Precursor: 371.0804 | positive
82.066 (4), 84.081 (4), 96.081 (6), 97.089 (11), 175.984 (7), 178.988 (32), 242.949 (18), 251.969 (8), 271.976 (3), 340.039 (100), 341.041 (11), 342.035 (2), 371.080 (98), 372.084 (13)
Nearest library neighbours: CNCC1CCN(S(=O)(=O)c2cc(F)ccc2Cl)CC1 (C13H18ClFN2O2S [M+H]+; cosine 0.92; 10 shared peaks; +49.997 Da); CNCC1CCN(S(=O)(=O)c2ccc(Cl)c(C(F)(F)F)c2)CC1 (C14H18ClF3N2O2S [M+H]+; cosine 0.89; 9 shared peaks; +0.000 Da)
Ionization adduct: [M+H]+
Neutral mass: 370.0730
Formulas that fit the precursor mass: C14H18ClF3N2O2S (+0.4 ppm), C13H22O8S2 (-6.7 ppm), C13H24ClN2O2PS2 (+7.0 ppm), C15H17ClFN4O2P (-8.2 ppm); 164 CHNOPSFCl formulas within 10 ppm
Determine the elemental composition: C14H18ClF3N2O2S
For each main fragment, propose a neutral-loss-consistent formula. 340.039 C13H14ClF3NO2S+; 242.949 C7H3ClF3O2S+; 97.089 C6H11N+
Loss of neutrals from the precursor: CH5N (methylamine) to 340.039
Deduced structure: CNCC1CCN(S(=O)(=O)c2ccc(Cl)cc2C(F)(F)F)CC1
Instrument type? Bruker timsTOF Pro 2
Energy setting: 20/40/60 eV combined
CCS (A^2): 175.0
